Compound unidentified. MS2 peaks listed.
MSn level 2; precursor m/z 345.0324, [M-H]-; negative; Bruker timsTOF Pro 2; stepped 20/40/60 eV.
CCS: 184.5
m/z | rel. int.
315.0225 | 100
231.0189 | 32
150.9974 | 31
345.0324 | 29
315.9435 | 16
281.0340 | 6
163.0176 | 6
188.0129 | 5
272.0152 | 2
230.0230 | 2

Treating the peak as [M-H]- leaves a neutral of 345.0324 + 1.0073 = 346.0397 Da.
Accurate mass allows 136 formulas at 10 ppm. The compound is C14H10F4N2O2S (-0.7 ppm, 9 rings plus double bonds).
Subformula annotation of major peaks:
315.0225 C13H7F4N2OS-, loss of formaldehyde (CH2O)
188.0129 C8H2F4N-, loss of C6H7NO2S
163.0176 C7H3F4-, loss of C7H6N2O2S
150.9974 C6H3N2OS-, loss of C8H6F4O
These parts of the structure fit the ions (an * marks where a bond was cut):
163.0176 *c1ccc(F)c(C(F)(F)F)c1
Formula C14H10F4N2O2S - structure O=C(Nc1nc2c(s1)COCC2)c1ccc(F)c(C(F)(F)F)c1.
